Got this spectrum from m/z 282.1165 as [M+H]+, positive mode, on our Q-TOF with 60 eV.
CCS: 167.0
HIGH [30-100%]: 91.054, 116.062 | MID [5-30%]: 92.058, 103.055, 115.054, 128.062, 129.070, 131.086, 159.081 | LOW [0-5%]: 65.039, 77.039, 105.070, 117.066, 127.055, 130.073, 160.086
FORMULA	C14H19NO3S
FRAGMENTS	131.086 C10H11+; 129.070 C10H9+; 116.062 C9H8+; 115.054 C9H7+; 91.054 C7H7+
SMILES	S(C)(=O)(=O)CCNC(=O)c1ccc2c(c1)CCCC2
